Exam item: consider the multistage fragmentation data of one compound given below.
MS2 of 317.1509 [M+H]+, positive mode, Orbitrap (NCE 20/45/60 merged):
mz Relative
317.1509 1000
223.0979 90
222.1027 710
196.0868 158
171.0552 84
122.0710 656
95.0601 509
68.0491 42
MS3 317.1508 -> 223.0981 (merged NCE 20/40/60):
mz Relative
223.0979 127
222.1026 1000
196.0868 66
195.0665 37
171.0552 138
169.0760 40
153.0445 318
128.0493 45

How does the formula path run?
C18H17N6+ -(C5H6N2)-> C13H11N4+
1. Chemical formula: C18H16N6
2. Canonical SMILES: N#Cc1cc2ccccc2nc1N1CCN(c2ccncn2)CC1
